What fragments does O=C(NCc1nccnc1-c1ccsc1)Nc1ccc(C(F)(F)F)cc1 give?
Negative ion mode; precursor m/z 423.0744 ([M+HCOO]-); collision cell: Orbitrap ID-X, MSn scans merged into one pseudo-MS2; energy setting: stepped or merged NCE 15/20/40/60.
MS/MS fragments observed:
- Tall (30-100%): 135.0022, 160.0376 [C7H5F3N-], 161.0178 [C8H5N2S-], 216.0231
- Medium (5-30%): 41.9984 [CNO-], 56.9803, 156.0566, 188.0286 [C9H6N3S-], 189.0127, 190.0437, 377.0680 [C17H12F3N4OS-]
- Short (0-5%): 58.9960, 100.0193 [C7H2N-], 120.0255 [C7H3FN-], 140.0317 [C7H4F2N-], 187.0209
